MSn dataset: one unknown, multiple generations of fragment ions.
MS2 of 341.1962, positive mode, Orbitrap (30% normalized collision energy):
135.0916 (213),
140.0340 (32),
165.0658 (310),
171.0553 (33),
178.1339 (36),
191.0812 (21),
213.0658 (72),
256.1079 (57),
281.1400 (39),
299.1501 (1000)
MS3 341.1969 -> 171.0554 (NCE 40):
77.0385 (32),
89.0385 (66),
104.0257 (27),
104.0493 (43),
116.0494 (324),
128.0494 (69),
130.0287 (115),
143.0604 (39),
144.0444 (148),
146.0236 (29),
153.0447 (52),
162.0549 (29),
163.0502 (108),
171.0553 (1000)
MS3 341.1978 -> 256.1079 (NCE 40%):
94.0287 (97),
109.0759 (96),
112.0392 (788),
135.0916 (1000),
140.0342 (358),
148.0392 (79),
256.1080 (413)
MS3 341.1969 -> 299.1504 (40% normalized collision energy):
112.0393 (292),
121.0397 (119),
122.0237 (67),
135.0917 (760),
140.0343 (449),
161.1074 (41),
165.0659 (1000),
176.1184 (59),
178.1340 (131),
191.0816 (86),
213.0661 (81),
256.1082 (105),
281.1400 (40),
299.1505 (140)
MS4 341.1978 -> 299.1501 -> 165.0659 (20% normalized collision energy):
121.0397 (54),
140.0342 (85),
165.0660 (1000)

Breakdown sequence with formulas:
C19H25N4O2+ -(C9H18N2O)-> C10H7N2O+
C19H25N4O2+ -(C3H6)-> C16H19N4O2+ -(C8H10N2)-> C8H9N2O2+
adduct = [M+H]+
formula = C19H24N4O2
smiles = Cc1ccnc(N2CCN(C(=O)c3cccc(OC(C)C)n3)CC2)c1
